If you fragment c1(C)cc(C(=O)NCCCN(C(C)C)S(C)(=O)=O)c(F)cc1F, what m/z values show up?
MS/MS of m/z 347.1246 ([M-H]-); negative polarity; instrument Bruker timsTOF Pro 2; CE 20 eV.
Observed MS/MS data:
76.970   5
78.988   5
107.029   2
127.037   57
136.042   20
136.047   3
219.082   3
269.148   100
270.155   4
305.079   4
347.124   24
Collision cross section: 180.1
